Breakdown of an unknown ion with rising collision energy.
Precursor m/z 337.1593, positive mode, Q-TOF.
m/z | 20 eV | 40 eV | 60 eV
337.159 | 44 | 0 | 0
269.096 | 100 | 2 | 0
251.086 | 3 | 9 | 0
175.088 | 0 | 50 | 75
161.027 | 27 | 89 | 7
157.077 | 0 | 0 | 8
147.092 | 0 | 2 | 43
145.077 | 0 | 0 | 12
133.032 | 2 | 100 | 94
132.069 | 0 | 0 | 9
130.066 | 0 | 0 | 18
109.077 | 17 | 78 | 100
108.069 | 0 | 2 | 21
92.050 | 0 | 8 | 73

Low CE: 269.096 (C12H17N2O3S+) most intense. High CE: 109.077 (C6H9N2+) most intense.
What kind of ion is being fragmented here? [M+H]+. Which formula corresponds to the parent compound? C17H24N2O3S. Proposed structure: O=C(CC1CCS(=O)(=O)C1)Nc1cccc(NC2CCCC2)c1.
